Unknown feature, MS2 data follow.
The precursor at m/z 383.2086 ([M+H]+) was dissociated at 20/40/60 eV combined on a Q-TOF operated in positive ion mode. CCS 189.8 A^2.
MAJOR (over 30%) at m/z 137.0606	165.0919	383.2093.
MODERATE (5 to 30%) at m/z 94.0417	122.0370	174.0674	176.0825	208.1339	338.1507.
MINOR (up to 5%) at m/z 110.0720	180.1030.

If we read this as [M+H]+, the neutral should be 383.2086 - 1.0073 = 382.2013 Da.
10 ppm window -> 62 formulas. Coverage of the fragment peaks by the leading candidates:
C14H26N10OS +0.4 ppm, 100%
C18H27FN4O4 -0.8 ppm, 100%
C19H31N2O4P -2.1 ppm, 100%
C21H26N4O3 +2.2 ppm, 100%
C20H31ClN2O3 -2.6 ppm, 100%
Tied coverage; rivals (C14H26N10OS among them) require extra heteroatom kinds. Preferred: C21H26N4O3, +2.2 ppm, RDBE 11.
Product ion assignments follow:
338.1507 C19H20N3O3+, loss of dimethylamine or ethylamine (C2H7N)
208.1339 C12H18NO2+, loss of C9H9N3O
176.0825 C9H10N3O+, loss of C12H17NO2
165.0919 C10H13O2+, loss of C11H14N4O
137.0606 C8H9O2+, loss of C13H18N4O
Substructure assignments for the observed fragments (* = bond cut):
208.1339 *N(CC)Cc1ccc(OCC)c(OC)c1
176.0825 *C(=O)c1cnc2cc(C)nn2c1C
165.0919 *Cc1ccc(OCC)c(OC)c1
Confirmed: CCOc1ccc(CN(CC)C(=O)c2cnc3cc(C)nn3c2C)cc1OC (C21H26N4O3).
